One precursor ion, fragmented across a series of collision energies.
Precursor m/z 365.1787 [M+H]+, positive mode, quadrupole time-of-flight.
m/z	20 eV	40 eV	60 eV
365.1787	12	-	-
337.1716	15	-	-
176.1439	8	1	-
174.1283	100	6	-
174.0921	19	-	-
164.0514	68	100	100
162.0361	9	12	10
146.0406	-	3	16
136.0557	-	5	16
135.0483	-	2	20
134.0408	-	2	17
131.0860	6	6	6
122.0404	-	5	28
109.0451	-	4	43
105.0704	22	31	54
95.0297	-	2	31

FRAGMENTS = 174.1283 C12H16N+, 174.0921 C11H12NO+, 109.0451 C7H6F+, 105.0704 C8H9+, 95.0297 C6H4F+
FORMULA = C21H21FN4O
SMILES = Cc1ccccc1C1CCN(C(=O)c2cn(-c3ccc(F)cc3)nn2)CC1
